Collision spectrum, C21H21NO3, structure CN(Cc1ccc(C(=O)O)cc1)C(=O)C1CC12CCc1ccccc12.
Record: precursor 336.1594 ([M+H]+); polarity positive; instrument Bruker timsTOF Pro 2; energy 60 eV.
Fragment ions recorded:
• 77.0386(218)
• 79.0544(62)
• 91.0550(46)
• 107.0497(1000)
• 115.0550(52)
• 127.0552(59)
• 128.0623(214)
• 135.0447(213)
• 141.0703(106)
• 142.0766(54)
• 143.0854(56)
• 152.0613(24)
• 153.0709(35)
• 169.0642(46)
